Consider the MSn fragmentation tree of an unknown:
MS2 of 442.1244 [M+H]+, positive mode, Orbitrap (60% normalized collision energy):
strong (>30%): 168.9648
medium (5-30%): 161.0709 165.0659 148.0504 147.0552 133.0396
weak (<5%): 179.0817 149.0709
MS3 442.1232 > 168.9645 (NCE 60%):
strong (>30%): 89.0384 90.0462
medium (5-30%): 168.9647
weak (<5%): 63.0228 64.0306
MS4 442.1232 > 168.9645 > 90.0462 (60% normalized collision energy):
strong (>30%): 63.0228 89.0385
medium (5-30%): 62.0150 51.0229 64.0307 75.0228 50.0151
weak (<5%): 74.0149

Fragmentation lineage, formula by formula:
C21H25BrN5O+ -(C14H19N5O)-> C7H6Br+ -(Br)-> C7H6+
{"formula": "C21H24BrN5O", "name": "1-[(4-BROMOPHENYL)METHYL]-4-[3-(3-ETHYL-1,2,4-OXADIAZOL-5-YL)PYRIDIN-2-YL]-1,4-DIAZEPANE", "smiles": "CCc1noc(-c2cccnc2N2CCCN(Cc3ccc(Br)cc3)CC2)n1"}
